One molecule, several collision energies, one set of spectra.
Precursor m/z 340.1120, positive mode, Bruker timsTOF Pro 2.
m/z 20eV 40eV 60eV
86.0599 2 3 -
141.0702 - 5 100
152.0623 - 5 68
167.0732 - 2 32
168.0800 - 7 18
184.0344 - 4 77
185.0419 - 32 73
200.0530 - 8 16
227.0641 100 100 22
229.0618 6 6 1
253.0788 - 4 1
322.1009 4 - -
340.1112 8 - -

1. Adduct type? [M+H]+
2. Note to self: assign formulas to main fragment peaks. 227.0641 C13H11N2S+
3. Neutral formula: C18H17N3O2S
4. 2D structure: CC(=O)NC(C)C(=O)Nc1nc(-c2cccc3ccccc23)cs1
